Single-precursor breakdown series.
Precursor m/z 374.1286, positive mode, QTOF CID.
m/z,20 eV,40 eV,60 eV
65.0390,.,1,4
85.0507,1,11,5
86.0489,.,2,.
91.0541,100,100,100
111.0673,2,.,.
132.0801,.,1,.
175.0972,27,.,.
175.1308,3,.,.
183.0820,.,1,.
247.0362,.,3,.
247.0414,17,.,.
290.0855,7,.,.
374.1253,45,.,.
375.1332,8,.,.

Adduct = [M+H]+
Fragments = 247.0414 C13H11O3S+; 91.0541 C7H7+; 85.0507 C2H5N4+
Formula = C17H19N5O3S
Name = 4-(benzyloxy)-N-[1-(1-methyl-1H-1,2,3,4-tetrazol-5-yl)ethyl]benzene-1-sulfonamide
Smiles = c1(COc2ccc(S(=O)(=O)NC(C)c3nnnn3C)cc2)ccccc1
